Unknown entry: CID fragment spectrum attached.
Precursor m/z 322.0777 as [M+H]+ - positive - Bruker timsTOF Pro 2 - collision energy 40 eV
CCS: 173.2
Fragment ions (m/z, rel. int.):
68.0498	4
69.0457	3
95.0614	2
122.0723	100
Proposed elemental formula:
C13H12FN5O2S
Which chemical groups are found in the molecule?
nitrile; sulfonamide; benzene ring; aryl fluoride
Predicted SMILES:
n1cnc2n1CCCC2NS(=O)(=O)c1ccc(F)cc1C#N
